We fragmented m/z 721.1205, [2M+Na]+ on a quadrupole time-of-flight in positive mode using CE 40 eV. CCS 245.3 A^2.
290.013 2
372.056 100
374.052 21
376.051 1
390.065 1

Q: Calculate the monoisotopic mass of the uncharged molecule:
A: 349.0652
Q: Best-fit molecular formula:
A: C16H16ClN3O2S
